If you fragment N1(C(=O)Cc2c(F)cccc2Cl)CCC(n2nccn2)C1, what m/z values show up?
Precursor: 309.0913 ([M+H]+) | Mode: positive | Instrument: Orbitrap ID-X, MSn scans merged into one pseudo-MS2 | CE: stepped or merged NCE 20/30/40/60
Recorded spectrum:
43.0542 / 8
68.0493 / 7
70.0649 / 100
107.0290 / 18
108.0368 / 8
139.0975 / 93
143.0055 / 58
309.0914 / 36
